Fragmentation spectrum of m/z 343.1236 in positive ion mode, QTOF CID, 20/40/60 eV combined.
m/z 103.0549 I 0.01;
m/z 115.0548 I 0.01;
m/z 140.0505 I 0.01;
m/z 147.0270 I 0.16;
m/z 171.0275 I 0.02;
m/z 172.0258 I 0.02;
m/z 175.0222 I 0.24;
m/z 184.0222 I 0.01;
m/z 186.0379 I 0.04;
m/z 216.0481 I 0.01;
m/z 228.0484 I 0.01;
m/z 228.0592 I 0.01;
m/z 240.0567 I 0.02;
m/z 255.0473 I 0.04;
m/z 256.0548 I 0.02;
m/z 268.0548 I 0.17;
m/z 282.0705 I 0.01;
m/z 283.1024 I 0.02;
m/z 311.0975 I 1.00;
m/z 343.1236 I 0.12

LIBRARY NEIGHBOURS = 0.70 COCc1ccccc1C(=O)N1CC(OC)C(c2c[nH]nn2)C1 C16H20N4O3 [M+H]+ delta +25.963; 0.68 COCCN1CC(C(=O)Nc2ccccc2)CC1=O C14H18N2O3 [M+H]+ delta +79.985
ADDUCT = [M+H]+
FORMULA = C17H18N4O2S
RDBE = 11
NAME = 7-[3-(methoxymethyl)-1-benzothiophene-2-carbonyl]-3-methyl-5H,6H,7H,8H-[1,2,4]triazolo[4,3-a]pyrazine
SMILES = COCc1c(C(=O)N2CCn3c(C)nnc3C2)sc2ccccc12
